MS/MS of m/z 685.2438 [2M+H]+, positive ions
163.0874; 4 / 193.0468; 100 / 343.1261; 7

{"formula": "C19H16F2N2O2", "precursor_ion": "C38H33F4N4O4+", "smiles": "CC(=O)Nc1ccc(NCc2ccc(-c3c(F)cccc3F)o2)cc1", "instrument": "Bruker timsTOF Pro 2", "collision_energy": "20/40/60 eV combined", "ccs": "244.7"}
